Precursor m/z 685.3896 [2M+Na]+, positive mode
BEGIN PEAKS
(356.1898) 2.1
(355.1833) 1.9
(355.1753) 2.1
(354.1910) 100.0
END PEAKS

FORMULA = C17H25N5O2
PRECURSOR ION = C34H50N10NaO4+
INSTRUMENT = Bruker timsTOF Pro 2
COLLISION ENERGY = 40 eV
CCS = 253.5
